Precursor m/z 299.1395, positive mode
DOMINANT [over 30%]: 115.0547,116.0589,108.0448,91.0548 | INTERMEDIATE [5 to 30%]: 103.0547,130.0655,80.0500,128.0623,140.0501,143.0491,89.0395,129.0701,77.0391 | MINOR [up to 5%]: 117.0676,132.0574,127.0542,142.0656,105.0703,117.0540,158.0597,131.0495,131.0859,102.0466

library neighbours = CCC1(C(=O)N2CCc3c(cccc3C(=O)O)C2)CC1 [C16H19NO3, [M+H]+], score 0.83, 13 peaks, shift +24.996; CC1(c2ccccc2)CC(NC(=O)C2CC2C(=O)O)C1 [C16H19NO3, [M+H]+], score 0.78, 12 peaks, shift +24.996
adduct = [M+H]+
candidate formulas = C12H21F3N2OS (-1.5 ppm), C17H18N2O3 (+1.6 ppm), C14H19FN2O4 (-2.2 ppm); 34 CHNOPSFCl formulas within 10 ppm
formula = C17H18N2O3
fragments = 130.0655 C9H8N+; 115.0547 C9H7+; 108.0448 C6H6NO+; 103.0547 C8H7+; 91.0548 C7H7+
diagnostic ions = 91.0548 = benzyl/tropylium, 77.0391 = phenyl
rdbe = 10
groups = ester; amide; methoxy; benzene ring
smiles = C1c2cccc(C(=O)OC)c2CCN1C(=O)c1c[nH]cc1C
instrument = Bruker timsTOF Pro 2
collision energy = 60 eV
ccs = 172.5
